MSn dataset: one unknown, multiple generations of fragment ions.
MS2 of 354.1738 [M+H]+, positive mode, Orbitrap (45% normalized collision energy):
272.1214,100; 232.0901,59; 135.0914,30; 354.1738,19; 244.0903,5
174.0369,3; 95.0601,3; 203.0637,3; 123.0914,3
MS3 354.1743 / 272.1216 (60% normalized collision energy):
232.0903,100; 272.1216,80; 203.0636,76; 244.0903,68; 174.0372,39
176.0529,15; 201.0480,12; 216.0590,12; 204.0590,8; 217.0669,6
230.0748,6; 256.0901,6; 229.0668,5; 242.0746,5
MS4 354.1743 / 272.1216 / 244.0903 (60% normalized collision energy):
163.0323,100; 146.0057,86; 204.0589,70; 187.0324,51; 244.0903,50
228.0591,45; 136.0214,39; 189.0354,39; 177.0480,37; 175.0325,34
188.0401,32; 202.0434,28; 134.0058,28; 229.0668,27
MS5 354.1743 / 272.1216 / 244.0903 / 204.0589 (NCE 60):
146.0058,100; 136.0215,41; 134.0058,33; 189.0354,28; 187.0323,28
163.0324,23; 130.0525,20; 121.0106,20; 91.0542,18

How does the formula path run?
C19H24N5S+, minus C4H6N2 gives C15H18N3S+, minus C2H4 gives C13H14N3S+, minus C3H4 gives C10H10N3S+
1. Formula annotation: C19H23N5S
2. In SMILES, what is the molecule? Cc1cnn(CC2CN(c3nc(C)nc4sc5c(c34)CCCC5)C2)c1
